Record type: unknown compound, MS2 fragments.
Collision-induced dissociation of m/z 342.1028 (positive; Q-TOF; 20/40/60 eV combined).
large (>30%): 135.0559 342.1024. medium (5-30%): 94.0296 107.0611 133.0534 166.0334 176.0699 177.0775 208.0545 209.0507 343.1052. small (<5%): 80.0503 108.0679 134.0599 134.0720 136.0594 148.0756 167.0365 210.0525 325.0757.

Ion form [M+H]+; neutral M computed as 342.1028 - 1.0073 = 341.0955.
Elemental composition C16H15N5O2S (+2.6 ppm, RDBE 12), picked from 81 formulas within 10 ppm.
The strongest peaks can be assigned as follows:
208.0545 C9H10N3OS+, loss of C7H6N2O
135.0559 C7H7N2O+, loss of C9H9N3OS
134.0720 C7H8N3+, loss of C9H8N2O2S
107.0611 C6H7N2+, loss of C10H9N3O2S
Parts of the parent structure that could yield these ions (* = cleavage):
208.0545 *Nc1nc(-c2ccc(OC)cc2)ns1
135.0559 *C(=O)c1cnc(C)nc1C
107.0611 *c1cnc(C)nc1C
All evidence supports C16H15N5O2S with the connectivity COc1ccc(-c2nsc(NC(=O)c3cnc(C)nc3C)n2)cc1.
